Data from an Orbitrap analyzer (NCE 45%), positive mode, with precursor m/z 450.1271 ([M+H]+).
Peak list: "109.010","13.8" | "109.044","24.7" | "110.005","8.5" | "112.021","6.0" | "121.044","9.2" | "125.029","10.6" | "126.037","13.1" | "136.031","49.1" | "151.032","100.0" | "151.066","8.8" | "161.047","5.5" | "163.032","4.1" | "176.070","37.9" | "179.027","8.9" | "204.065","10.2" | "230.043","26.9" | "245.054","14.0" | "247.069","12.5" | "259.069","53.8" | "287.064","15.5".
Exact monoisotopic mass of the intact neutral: 449.1209. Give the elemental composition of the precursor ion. C24H21FN3O3S+. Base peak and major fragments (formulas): 259.069 C14H12FN2S+, 176.070 C10H10NO2+, 151.032 C7H7N2S+. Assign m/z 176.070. C10H10NO2+. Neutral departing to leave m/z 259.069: C10H9NO3. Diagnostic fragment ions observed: 109.044 = fluorobenzyl. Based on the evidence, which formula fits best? C24H20FN3O3S. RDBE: 16. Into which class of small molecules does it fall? Isoquinolines and derivatives / Isoquinolones and derivatives. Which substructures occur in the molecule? amide, lactam, benzene ring, thiophene, aryl fluoride. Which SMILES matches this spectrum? O=C1NCCc2c(OCC(=O)N3N=C(c4cccs4)CC3c3ccc(F)cc3)cccc21.
